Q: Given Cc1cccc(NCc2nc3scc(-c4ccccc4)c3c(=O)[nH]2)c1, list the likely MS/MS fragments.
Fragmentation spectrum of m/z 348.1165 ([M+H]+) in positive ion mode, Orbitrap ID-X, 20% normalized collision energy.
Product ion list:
strong (>30%): 348.1162 [C20H18N3OS+]
medium (5-30%): 241.0430 [C13H9N2OS+] 331.0898 [C20H15N2OS+]
weak (<5%): 120.0806 [C8H10N+] 229.0431 [C12H9N2OS+]
